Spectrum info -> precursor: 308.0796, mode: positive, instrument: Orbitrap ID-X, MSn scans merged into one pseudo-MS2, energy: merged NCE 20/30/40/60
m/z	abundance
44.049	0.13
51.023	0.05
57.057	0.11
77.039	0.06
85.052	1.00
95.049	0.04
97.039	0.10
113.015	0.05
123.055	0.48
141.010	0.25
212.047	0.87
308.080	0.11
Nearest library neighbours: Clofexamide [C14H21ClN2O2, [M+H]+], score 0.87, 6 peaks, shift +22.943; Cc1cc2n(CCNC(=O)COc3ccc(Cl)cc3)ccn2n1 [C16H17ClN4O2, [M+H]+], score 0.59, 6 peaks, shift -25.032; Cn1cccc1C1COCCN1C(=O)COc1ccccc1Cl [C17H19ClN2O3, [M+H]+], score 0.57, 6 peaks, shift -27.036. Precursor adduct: [M+H]+. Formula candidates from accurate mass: C14H14ClN3O3 (-0.1 ppm), C11H17NO7S (-0.8 ppm), C12H10FN5O4 (+2.1 ppm), C8H14F4N3O3P (+4.7 ppm); 27 CHNOPSFCl formulas within 5 ppm. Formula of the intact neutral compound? C14H14ClN3O3. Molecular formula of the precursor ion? C14H15ClN3O3+. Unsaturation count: 9. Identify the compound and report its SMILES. N(CCn1ncccc1=O)C(=O)COc1ccc(Cl)cc1.
